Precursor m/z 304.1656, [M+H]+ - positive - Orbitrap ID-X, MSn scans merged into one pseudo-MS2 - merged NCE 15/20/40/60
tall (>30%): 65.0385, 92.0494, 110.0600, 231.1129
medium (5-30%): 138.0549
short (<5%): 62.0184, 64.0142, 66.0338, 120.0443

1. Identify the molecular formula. C16H21N3O3
2. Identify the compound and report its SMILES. Cc1cccc(C(=O)N2C(C(=O)N(C)C)CC3OCCC32)n1
